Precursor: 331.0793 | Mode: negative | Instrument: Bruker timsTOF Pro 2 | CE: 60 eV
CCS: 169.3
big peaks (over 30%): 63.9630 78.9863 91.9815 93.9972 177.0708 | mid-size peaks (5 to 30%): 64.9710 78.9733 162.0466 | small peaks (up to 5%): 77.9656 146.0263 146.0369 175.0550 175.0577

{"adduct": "[M-H]-", "formula": "C13H20N2O4S2", "smiles": "CS(=O)(=O)NC1CCCN(S(=O)(=O)Cc2ccccc2)C1"}
